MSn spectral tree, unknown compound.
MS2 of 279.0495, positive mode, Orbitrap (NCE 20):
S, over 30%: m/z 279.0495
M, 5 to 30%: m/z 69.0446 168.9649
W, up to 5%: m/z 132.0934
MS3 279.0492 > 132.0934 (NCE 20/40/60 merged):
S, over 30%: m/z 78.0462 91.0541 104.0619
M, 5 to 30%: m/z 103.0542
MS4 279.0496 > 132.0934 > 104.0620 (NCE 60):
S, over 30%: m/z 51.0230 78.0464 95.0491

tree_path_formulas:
C13H16BrN2+ -(C3H4BrN2)-> C10H12+ -(C2H4)-> C8H8+
Question: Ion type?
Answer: [M+H]+
Question: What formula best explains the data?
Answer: C13H15BrN2
Question: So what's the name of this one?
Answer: Heme Oxygenase-1-IN-1
Question: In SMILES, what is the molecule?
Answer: Brc1ccc(CCCCn2ccnc2)cc1
